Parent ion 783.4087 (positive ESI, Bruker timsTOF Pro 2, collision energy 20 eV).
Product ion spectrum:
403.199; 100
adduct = [2M+Na]+
formula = C23H28N2O3
fragments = 403.199 C23H28N2NaO3+
